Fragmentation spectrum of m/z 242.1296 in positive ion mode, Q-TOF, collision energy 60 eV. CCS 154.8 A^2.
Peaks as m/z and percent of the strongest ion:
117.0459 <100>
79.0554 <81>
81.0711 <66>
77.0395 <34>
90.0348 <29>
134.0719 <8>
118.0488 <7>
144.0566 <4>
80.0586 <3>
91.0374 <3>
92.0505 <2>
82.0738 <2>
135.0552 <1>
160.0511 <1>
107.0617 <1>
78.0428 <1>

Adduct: [M+H-H2O]+
Neutral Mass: 259.1321
Precursor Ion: C14H16N3O+
Formula: C14H17N3O2
Rdbe: 8
Groups: amide; lactam; pyridine
Smiles: O=C1CCC(CC(=O)N2CCc3ncccc32)CN1
